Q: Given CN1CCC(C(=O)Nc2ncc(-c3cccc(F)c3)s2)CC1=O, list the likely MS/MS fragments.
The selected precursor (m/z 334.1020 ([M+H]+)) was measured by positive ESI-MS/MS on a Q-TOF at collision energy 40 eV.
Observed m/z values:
mz,intensity
84.0805,8
94.0651,4
96.0445,3
112.0759,33
122.0606,10
140.0712,100
195.0391,12
CCS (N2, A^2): 176.9
